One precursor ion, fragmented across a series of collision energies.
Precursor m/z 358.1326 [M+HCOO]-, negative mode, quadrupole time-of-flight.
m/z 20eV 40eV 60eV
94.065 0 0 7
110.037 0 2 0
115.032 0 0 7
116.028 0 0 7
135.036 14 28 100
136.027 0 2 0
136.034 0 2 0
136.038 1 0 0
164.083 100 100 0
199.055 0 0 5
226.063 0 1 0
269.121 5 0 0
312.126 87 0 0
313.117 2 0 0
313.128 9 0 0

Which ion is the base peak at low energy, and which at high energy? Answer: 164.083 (C8H10N3O-) and 135.036 (C7H4FN2-), respectively.
- Which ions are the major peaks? 312.126 C16H15FN5O-, 164.083 C8H10N3O-, 135.036 C7H4FN2-
- What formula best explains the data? C16H16FN5O
- Annotation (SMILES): Cn1cc(C2CN(c3cccc(F)c3C#N)CC2C(N)=O)cn1
